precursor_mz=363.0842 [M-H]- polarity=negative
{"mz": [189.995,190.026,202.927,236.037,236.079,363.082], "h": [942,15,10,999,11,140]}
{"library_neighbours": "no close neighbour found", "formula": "C17H20N2O3S2", "smiles": "CCOC(=O)c1c(-c2ccco2)csc1NC(=S)NC1CCCC1", "instrument": "Orbitrap ID-X", "collision_energy": "NCE 15"}
